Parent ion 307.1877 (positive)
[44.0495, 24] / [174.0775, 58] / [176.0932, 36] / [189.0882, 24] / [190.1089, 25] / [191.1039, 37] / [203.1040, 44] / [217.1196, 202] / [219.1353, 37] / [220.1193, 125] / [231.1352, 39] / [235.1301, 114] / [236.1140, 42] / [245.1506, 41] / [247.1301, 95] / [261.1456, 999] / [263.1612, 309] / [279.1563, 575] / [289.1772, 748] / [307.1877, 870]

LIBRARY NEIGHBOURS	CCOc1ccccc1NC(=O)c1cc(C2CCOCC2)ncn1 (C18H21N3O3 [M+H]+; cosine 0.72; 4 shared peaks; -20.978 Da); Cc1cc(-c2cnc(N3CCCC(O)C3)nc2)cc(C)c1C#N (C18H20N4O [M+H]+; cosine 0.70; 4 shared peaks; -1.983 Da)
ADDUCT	[M+H]+
FORMULA	C14H22N6O2
PRECURSOR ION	C14H23N6O2+
FRAGMENTS	289.1772 C14H21N6O+; 279.1563 C12H19N6O2+; 261.1456 C12H17N6O+
SMILES	CCN(CCO)c1nc(N2CCOCC2)c2cnn(C)c2n1
INSTRUMENT	Orbitrap ID-X
COLLISION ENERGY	NCE 45
